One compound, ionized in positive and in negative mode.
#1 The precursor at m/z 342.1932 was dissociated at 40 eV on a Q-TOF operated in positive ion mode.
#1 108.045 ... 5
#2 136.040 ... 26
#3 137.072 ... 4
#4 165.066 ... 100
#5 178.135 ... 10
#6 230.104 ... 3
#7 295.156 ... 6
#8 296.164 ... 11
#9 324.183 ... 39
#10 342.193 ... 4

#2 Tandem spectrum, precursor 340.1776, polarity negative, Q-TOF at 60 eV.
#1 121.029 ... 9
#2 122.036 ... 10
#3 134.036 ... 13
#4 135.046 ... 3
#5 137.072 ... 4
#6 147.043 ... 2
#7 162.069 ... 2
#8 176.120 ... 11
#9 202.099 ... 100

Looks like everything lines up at 341.1859 from 342.1932 as [M+H]+, 341.1849 from 340.1776 as [M-H]- neutral.
So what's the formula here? C18H23N5O2. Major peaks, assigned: from the [M+H]+ precursor, 324.183 C18H22N5O+, 178.135 C10H16N3+, 165.066 C8H9N2O2+, 136.040 C7H6NO2+, 108.045 C6H6NO+. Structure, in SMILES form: Cc1nn(C)c(=O)c(C(=O)Nc2cc(C3CC4CCC3C4)[nH]n2)c1C. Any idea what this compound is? N-(5-{bicyclo[2.2.1]heptan-2-yl}-1H-pyrazol-3-yl)-2,5,6-trimethyl-3-oxo-2,3-dihydropyridazine-4-carboxamide.
